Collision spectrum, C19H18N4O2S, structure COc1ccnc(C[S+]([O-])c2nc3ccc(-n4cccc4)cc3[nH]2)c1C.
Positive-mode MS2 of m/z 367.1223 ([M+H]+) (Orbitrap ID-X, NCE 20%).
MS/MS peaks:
137.0834, 49% (C8H11NO+)
154.0861, 12%
166.0322, 3% (C8H8NOS+)
184.0426, 100% (C8H10NO2S+)
184.0864, 4% (C11H10N3+)
214.0434, 5% (C11H8N3S+)
